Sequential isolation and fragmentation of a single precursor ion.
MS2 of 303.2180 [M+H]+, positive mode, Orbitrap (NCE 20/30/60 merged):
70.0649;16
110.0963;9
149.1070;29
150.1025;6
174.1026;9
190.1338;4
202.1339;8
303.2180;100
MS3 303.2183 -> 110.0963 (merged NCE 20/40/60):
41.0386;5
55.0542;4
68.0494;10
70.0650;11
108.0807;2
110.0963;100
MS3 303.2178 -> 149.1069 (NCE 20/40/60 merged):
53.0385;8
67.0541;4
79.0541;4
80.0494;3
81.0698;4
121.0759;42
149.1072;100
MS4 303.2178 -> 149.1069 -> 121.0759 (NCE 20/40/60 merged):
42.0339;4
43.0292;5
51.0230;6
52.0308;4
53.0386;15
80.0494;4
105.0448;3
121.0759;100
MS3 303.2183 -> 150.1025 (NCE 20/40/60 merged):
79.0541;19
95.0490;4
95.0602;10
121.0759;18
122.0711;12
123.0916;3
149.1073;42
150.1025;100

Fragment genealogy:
C17H27N4O+ -(C10H15N3O)-> C7H12N+
C17H27N4O+ -(C8H14N2O)-> C9H13N2+ -(C2H4)-> C7H9N2+
C17H27N4O+ -(C9H15NO)-> C8H12N3+
{"formula": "C17H26N4O", "smiles": "c1nc2c(c(NC3CCN(C4CCOCC4)C3)n1)CCCC2", "name": "N-[1-(oxan-4-yl)pyrrolidin-3-yl]-5,6,7,8-tetrahydroquinazolin-4-amine"}
